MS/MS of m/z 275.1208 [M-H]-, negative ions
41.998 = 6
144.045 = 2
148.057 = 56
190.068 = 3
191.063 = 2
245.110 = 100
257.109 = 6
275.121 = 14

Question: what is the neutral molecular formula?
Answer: C15H17FN2O2
Question: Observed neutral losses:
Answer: H2O (water) to 257.109, CH2O (formaldehyde) to 245.110
Question: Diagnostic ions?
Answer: 41.998 = cyanate
Question: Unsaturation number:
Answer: 8
Question: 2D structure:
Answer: c1(C(=O)NC2(CCO)CC2)cc2c(C)cc(F)cc2[nH]1
Question: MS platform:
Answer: Orbitrap ID-X
Question: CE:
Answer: NCE 30%
